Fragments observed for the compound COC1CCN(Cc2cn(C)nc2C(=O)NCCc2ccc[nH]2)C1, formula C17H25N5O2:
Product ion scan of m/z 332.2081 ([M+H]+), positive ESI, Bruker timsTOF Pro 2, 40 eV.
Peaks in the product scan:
major (30-100%): 202.0982	214.0988 [C12H12N3O+] | moderate (5-30%): 187.0768	185.0740	173.0721 [C10H9N2O+]	138.0669 [C6H8N3O+] | minor (0-5%): 161.0724 [C9H9N2O+]	199.0749	184.0881	174.1035 [C10H12N3+]	213.1144	94.0659 [C6H8N+]	123.0561 [C6H7N2O+]	157.0769	175.0892 [C10H11N2O+]
CCS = 177.1
